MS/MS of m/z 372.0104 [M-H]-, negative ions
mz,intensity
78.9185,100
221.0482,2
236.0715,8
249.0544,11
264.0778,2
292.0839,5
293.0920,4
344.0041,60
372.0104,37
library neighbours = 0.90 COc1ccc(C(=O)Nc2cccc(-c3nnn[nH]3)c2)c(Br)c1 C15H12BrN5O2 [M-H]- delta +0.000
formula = C15H12BrN5O2
fragments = 293.0920 C15H11N5O2-; 292.0839 C15H10N5O2-; 78.9185 Br-
neutral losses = Br (a bromine radical) to 293.0920, BrH (hydrogen bromide) to 292.0839
diagnostic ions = 78.9185 = bromide
groups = amide; methoxy; benzene ring; aryl bromide
smiles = COc1ccc(Br)c(C(=O)Nc2cccc(-c3nn[nH]n3)c2)c1
instrument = Orbitrap ID-X
collision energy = 20% (normalized)
